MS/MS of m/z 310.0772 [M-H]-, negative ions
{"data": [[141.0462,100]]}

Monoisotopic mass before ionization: 311.0841. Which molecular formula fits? C15H13N5OS. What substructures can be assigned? thioether, benzene ring, indole, pyrazole. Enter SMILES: c1ccc2c(-c3nnc(SCCn4cccn4)o3)c[nH]c2c1. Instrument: Bruker timsTOF Pro 2. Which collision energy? 20/40/60 eV combined. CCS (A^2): 246.7.
